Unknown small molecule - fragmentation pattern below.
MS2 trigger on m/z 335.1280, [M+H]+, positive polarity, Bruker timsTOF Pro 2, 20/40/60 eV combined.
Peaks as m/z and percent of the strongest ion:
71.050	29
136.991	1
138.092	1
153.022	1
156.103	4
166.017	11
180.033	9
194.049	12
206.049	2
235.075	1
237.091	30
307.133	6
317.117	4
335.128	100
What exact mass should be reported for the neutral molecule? 334.1197. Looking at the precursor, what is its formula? C16H20ClN4O2+. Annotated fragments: 194.049 C9H9ClN3+; 166.017 C7H5ClN3+; 71.050 C4H7O+. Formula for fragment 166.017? C7H5ClN3+. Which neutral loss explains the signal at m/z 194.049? C7H11NO2. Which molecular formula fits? C16H19ClN4O2. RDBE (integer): 9. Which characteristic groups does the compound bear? amide, aniline nitrogen, nitrile, pyridine, aryl chloride. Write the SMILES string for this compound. N#Cc1cnc(N2CCCN(C(=O)C3CCCO3)CC2)c(Cl)c1. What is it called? 5-chloro-6-[4-(oxolane-2-carbonyl)-1,4-diazepan-1-yl]pyridine-3-carbonitrile.
